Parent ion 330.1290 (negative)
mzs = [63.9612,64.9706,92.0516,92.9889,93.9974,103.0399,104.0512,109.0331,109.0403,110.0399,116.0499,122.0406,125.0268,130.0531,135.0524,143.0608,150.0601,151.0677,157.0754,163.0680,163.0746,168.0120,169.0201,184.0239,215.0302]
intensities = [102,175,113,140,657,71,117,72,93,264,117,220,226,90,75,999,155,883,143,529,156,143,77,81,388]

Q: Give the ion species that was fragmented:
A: [M-H]-
Q: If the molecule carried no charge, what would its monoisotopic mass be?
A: 331.1366
Q: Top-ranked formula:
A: C14H22FN3O3S
Q: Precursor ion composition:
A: C14H21FN3O3S-
Q: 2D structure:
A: N(C)S(=O)(=O)c1ccc(N2CCC(NCCO)CC2)c(F)c1
Q: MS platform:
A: Bruker timsTOF Pro 2
Q: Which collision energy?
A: 60 eV
Q: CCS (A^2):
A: 188.2
